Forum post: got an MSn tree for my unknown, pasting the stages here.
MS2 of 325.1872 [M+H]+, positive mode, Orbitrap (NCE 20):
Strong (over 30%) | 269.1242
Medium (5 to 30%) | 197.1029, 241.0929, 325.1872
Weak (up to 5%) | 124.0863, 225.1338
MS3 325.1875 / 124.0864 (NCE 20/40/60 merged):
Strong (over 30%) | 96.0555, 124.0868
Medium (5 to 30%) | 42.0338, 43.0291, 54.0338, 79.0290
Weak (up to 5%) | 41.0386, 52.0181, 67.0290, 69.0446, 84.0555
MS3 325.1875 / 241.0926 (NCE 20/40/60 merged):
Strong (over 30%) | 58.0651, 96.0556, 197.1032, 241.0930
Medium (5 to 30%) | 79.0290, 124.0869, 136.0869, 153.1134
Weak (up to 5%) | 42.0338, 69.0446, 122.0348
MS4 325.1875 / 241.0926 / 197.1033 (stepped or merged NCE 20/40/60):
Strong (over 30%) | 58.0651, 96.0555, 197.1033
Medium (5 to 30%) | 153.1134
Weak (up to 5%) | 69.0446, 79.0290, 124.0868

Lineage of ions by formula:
C15H25N4O4+, minus C9H15NO4 gives C6H10N3+
C15H25N4O4+, minus C6H12 gives C9H13N4O4+, minus CO2 gives C8H13N4O2+
Question: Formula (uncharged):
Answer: C15H24N4O4
Question: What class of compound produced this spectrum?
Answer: Pyrrolopyrazoles
Question: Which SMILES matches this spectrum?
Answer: CCOC(=O)n1nc(N)c2c1C(C)(C)N(C(=O)OC(C)(C)C)C2
